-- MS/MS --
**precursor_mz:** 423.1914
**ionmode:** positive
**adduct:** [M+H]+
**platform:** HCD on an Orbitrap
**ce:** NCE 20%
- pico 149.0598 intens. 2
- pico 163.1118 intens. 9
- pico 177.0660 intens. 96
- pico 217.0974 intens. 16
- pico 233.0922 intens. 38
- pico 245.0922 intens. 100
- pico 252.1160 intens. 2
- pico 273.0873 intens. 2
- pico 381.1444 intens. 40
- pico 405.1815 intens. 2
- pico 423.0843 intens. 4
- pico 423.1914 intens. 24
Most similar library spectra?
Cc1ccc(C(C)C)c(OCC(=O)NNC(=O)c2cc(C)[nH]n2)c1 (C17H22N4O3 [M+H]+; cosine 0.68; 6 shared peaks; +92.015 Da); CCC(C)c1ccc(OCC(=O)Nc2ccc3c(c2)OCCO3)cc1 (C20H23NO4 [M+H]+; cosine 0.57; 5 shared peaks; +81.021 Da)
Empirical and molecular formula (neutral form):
C24H26N2O5
Looking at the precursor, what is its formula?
C24H27N2O5+
In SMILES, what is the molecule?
COc1ccc(NC(=O)c2ccco2)cc1NC(=O)COc1cc(C)ccc1C(C)C
Which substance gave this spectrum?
N-(3-{[(2-isopropyl-5-methylphenoxy)acetyl]amino}-4-methoxyphenyl)-2-furamide
